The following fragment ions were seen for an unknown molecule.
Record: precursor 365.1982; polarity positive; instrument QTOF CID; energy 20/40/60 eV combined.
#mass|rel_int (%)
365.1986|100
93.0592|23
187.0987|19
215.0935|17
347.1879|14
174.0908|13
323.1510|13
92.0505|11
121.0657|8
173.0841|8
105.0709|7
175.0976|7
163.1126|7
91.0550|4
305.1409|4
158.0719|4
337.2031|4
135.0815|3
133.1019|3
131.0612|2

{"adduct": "[M+H]+", "formula": "C21H24N4O2", "smiles": "Cc1cc(OCC(=O)Nc2ccn(Cc3ccncc3)n2)ccc1C(C)C"}
